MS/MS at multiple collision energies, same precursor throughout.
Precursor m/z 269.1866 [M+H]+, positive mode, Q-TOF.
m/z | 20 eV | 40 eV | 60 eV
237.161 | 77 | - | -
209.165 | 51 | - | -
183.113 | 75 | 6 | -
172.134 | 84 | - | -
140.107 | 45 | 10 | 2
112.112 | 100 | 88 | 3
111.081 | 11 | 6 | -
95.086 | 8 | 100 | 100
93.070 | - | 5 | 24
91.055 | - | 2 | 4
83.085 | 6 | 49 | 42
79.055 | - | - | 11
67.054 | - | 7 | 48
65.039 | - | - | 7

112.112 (C7H14N+) rules the low-energy spectrum, and 95.086 (C7H11+) rules the high-energy one.
FRAGMENTS: 237.161 C13H21N2O2+, 209.165 C12H21N2O+, 183.113 C9H15N2O2+, 172.134 C9H18NO2+, 140.107 C8H14NO+, 112.112 C7H14N+, 111.081 C7H11O+, 95.086 C7H11+
FORMULA: C14H24N2O3
NAME: methyl 1-({[(but-3-en-2-yl)carbamoyl]amino}methyl)cyclohexane-1-carboxylate
SMILES: C=CC(C)NC(=O)NCC1(C(=O)OC)CCCCC1
